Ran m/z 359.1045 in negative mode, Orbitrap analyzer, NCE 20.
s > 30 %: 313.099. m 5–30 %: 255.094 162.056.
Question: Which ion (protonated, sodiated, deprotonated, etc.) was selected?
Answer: [M+HCOO]-
Question: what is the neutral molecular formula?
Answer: C17H15FN2O3
Question: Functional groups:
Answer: amide, lactam, benzene ring, aryl fluoride
Question: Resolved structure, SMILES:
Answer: O=C(COc1cccc2c1CCNC2=O)Nc1ccc(F)cc1
